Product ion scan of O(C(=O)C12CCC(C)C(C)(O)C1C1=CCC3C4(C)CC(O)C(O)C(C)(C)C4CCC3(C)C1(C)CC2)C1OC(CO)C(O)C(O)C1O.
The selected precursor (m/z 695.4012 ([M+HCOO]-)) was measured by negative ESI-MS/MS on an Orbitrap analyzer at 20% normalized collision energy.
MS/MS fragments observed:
large [over 30%]: 487.3409 [C30H47O5-] | medium [5 to 30%]: 207.0499 [C7H11O7-] | small [up to 5%]: 649.3959; 695.3972
